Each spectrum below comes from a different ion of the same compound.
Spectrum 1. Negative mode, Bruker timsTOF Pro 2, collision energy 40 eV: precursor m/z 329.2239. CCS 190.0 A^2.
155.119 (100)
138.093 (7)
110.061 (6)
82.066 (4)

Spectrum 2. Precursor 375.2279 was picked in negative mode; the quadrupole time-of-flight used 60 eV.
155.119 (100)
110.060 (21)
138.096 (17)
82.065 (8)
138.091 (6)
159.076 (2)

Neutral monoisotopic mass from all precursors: 330.2312 from 329.2239 as [M-H]-, 330.2297 from 375.2279 as [M+HCOO]-.
- What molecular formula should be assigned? C20H30N2O2
- Propose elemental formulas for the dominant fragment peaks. from the [M-H]- precursor, 155.119 C8H15N2O-; 138.093 C8H12NO-; 110.061 C6H8NO-; 82.066 C5H8N-
- Please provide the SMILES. CCNC(=O)C1(NC(=O)CC(C)c2ccc(CC)cc2)CCCC1
